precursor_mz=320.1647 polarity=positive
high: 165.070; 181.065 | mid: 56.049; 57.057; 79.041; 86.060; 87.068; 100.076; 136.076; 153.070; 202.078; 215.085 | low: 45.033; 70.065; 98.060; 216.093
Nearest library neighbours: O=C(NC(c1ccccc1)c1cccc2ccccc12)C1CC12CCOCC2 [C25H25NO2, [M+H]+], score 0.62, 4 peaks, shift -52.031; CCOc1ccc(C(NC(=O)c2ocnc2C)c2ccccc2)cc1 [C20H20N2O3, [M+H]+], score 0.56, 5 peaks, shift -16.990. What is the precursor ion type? [M+H]+. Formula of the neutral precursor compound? C21H21NO2. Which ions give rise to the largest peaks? 215.085 C17H11+; 181.065 C13H9O+; 165.070 C13H9+; 100.076 C5H10NO+; 79.041 C5H5N+. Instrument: Orbitrap ID-X. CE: NCE 60.
